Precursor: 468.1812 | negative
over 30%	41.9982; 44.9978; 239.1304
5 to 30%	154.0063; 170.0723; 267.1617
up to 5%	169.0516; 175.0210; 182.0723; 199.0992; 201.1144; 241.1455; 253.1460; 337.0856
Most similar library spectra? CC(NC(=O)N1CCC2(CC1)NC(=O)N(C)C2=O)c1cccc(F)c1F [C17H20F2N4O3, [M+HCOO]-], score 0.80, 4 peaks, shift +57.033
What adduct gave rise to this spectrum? [M+HCOO]-
Anyone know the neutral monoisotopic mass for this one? 423.1826
Empirical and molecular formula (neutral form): C23H26ClN5O
Give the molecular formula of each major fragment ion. 239.1304 C14H15N4-; 154.0063 C7H5ClNO-; 41.9982 CNO-
Diagnostic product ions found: 41.9982 = cyanate
Can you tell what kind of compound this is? Organoheterocyclic compounds / Piperidines
Candidate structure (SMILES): O=C(c1ccccc1Cl)N1CCC2(CC1)Nc1cccnc1N=C2NC1CCCC1
Compound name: 1-(2-CHLOROBENZOYL)-N-CYCLOPENTYL-1'H-SPIRO[PIPERIDINE-4,2'-PYRIDO[2,3-B]PYRAZIN]-3'-AMINE
Instrument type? Orbitrap ID-X
CE: 60% (normalized)
